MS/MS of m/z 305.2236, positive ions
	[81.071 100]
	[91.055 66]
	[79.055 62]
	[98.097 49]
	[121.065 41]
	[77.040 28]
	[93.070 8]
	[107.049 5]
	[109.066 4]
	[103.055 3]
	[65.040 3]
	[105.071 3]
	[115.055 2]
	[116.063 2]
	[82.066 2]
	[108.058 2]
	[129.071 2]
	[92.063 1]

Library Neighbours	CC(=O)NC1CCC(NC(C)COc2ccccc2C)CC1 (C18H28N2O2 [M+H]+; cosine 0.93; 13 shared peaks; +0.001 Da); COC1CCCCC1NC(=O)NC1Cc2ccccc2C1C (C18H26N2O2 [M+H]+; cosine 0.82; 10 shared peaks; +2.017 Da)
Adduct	[M+H]+
Formula	C18H28N2O2
Diagnostic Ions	77.040 = phenyl
Smiles	CC(=O)NC1CCC(NC(C)COc2cccc(C)c2)CC1
Instrument	Bruker timsTOF Pro 2
Collision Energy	60 eV
